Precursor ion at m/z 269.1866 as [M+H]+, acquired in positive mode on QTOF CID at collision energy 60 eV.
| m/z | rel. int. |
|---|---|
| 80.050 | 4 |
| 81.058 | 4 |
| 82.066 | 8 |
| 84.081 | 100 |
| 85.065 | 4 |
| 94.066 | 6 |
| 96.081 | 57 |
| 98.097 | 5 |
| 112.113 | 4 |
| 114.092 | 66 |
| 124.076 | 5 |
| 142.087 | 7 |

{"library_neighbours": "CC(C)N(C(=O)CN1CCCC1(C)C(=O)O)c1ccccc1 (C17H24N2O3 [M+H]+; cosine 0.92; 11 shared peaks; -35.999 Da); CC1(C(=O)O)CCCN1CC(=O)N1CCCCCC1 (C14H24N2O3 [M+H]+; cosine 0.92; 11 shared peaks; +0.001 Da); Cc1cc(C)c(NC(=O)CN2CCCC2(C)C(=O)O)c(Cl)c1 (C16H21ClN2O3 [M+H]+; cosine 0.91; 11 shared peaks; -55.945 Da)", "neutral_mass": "268.1787", "formula": "C14H24N2O3", "fragments": "114.092 C6H12NO+, 96.081 C6H10N+, 84.081 C5H10N+", "rdbe": "4", "smiles": "CC1CCN(C(=O)CN2CCCC2(C)C(=O)O)CC1", "name": "2-methyl-1-[2-(4-methylpiperidin-1-yl)-2-oxoethyl]pyrrolidine-2-carboxylic acid"}
